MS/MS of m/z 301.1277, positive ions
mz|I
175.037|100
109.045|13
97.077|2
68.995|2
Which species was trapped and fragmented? [M+H]+. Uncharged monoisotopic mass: 300.1198. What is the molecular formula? C13H15F3N4O. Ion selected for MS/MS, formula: C13H16F3N4O+. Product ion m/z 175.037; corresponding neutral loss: C5H10N4. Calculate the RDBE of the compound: 7. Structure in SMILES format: CN(Cc1ccc(OC(F)(F)F)cc1)Cc1cn(C)nn1. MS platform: Bruker timsTOF Pro 2. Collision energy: 40 eV. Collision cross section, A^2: 166.9.
